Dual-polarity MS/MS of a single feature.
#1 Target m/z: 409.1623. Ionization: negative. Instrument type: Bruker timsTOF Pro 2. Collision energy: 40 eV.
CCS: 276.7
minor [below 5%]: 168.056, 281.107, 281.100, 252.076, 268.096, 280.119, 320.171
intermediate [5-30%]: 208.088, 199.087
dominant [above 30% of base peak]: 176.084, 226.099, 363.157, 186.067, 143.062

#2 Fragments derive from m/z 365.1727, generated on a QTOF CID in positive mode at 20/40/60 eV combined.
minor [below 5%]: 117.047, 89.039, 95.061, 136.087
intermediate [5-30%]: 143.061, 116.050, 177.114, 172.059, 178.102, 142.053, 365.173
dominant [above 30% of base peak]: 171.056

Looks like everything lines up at 364.1641 from 409.1623 as [M+HCOO]-; 364.1654 from 365.1727 as [M+H]+ neutral.
Identify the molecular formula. C19H20N6O2. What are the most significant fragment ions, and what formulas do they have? from the [M+H]+ precursor, 177.114 C9H13N4+, 171.056 C10H7N2O+, 143.061 C9H7N2+, 142.053 C9H6N2+, 116.050 C8H6N+. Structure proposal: Cn1nccc1C1NC(=O)CCC1NC(=O)c1ccc(-n2cccn2)cc1. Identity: N-[(2R,3R)-2-(1-methyl-1H-pyrazol-5-yl)-6-oxopiperidin-3-yl]-4-(1H-pyrazol-1-yl)benzamide.
